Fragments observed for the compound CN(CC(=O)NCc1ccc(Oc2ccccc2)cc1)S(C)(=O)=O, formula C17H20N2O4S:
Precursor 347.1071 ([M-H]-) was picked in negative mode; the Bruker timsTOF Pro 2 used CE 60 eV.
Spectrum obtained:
63.962; 18 / 78.987; 23 / 93.035; 100 / 120.047; 2 / 169.066; 48
